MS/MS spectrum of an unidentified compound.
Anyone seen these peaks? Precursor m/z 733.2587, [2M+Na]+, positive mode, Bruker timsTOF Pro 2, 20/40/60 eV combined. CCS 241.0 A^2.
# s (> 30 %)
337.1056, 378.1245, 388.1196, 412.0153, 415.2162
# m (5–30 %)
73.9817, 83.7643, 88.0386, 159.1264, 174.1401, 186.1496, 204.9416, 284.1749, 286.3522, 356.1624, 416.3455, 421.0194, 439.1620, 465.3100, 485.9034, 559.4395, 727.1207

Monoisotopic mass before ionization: 355.1332. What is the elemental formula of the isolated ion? C38H36F2N6NaO6+. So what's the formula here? C19H18FN3O3. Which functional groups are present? amide, phenol, benzene ring, aryl fluoride. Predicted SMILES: Cc1ccc(NC(=O)CCCc2nc(-c3ccc(F)cc3)no2)c(O)c1. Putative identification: 4-[3-(4-fluorophenyl)-1,2,4-oxadiazol-5-yl]-N-(2-hydroxy-4-methylphenyl)butanamide.
